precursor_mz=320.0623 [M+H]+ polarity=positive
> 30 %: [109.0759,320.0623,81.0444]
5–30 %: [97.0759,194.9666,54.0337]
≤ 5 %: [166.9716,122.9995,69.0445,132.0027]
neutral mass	319.0546
formula	C15H14ClN3OS
fragments	194.9666 C9H4ClOS+, 166.9716 C8H4ClS+, 109.0759 C6H9N2+, 97.0759 C5H9N2+, 81.0444 C4H5N2+
smiles	c12ccccc1c(Cl)c(C(=O)NCc1cnn(CC)c1)s2
instrument	Orbitrap ID-X, MSn scans merged into one pseudo-MS2
collision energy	merged NCE 20/30/40/60
